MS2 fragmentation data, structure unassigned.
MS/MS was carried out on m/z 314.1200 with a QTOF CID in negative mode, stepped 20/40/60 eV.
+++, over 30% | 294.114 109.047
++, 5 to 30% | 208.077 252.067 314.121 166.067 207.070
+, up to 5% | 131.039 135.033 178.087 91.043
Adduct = [M-H]-
Formula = C18H18FNO3
Smiles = CC(C)OC(=O)c1ccc(NC(=O)Cc2ccccc2F)cc1
